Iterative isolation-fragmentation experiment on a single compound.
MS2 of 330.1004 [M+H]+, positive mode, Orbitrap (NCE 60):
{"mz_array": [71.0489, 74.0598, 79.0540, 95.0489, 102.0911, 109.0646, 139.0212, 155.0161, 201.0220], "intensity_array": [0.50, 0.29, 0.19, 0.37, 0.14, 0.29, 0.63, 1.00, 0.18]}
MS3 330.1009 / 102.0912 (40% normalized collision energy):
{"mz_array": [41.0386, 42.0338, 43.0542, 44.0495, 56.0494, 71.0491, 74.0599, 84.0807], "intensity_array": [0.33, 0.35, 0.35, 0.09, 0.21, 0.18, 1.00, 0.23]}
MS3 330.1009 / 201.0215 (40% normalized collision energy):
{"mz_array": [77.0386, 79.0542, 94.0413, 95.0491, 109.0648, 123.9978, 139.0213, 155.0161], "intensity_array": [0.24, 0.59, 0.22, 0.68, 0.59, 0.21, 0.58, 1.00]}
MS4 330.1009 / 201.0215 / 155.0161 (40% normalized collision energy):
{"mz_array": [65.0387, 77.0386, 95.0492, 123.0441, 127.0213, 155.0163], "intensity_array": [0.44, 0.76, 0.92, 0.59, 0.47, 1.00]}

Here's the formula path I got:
C14H20NO6S+, minus C9H8O5S gives C5H12NO+
C14H20NO6S+, minus C6H11NO2 gives C8H9O4S+, minus CH2O2 gives C7H7O2S+
{"formula": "C14H19NO6S", "smiles": "COc1ccc(S(=O)(=O)N(C)C2CCOC2)c(CC(=O)O)c1"}
